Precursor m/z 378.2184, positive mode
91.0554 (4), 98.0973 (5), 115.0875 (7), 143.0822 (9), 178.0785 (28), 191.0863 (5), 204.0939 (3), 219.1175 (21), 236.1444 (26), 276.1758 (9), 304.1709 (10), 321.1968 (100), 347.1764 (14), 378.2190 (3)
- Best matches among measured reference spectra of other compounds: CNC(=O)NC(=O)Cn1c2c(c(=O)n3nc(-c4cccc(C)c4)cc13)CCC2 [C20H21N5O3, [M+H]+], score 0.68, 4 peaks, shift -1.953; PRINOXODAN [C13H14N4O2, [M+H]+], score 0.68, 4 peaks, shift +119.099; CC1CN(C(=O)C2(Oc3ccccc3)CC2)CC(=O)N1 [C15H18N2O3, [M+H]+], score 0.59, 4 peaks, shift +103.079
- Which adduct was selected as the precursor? [M+H]+
- MONOISOTOPIC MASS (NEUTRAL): 377.2103
- Candidate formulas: C23H27N3O2 (+2.1 ppm), C15H31F4N3OS (-3.4 ppm), C13H31N9S2 (-8.6 ppm); 44 CHNOPSFCl formulas within 10 ppm
- Molecular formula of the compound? C23H27N3O2
- Which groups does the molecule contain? amide, urea, benzene ring
- Identify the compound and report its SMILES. CNC(=O)NC(C)(C)C(=O)NCC1CC2c3ccccc3C1c1ccccc12
- Instrument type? Bruker timsTOF Pro 2
- Collision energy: stepped 20/40/60 eV
- CCS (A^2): 194.9
